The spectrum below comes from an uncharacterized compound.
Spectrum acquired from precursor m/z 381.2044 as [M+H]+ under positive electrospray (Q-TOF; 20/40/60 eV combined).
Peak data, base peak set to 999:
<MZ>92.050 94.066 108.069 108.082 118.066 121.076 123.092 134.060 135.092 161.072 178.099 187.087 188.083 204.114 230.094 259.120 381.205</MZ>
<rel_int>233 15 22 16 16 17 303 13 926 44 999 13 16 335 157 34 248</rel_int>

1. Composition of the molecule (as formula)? C20H24N6O2
2. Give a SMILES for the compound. N(C)(C)c1ncccc1CNC(=O)N1CCN(c2nc3ccccc3o2)CC1
3. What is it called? 4-(1,3-benzoxazol-2-yl)-N-{[2-(dimethylamino)pyridin-3-yl]methyl}piperazine-1-carboxamide
